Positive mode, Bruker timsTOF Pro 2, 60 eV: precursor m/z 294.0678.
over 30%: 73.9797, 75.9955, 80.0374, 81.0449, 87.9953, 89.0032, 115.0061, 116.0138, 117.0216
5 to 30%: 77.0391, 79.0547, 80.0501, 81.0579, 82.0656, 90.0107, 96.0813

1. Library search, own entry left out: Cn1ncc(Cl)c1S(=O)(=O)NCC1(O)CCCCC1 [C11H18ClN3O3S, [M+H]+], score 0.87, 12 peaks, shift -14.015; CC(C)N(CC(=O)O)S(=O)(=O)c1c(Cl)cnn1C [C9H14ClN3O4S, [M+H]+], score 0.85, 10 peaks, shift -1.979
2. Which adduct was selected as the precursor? [M+H]+
3. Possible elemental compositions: C17H12NO2P (-0.1 ppm), C9H8FN9S (-0.7 ppm), C10H16ClN3O3S (+1.5 ppm), C14H7F4N3 (+9.9 ppm); 48 CHNOPSFCl formulas within 10 ppm
4. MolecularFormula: C10H16ClN3O3S
5. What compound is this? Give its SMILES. Cn1ncc(Cl)c1S(=O)(=O)N1CC(O)C(C)(C)C1
